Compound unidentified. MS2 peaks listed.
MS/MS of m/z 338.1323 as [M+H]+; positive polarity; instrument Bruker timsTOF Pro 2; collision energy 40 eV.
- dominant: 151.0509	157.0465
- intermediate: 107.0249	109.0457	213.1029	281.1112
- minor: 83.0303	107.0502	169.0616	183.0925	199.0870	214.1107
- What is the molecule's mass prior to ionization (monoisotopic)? 337.1238
- Anyone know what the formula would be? C16H17F2N3O3
- functional_groups: amide, benzene ring, imidazole
- In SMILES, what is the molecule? CN(Cc1cccc(OC(F)F)c1)C(=O)c1cn2c(n1)COCC2
